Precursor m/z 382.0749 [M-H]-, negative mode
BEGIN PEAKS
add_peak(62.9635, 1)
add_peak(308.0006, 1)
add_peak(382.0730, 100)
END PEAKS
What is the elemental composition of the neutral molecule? C15H24Cl2NO4P
Note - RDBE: 4
What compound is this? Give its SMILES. CCOC(OCC)P(=O)(O)CCCNCc1ccc(Cl)c(Cl)c1
MS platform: Orbitrap ID-X
Collision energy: NCE 20%
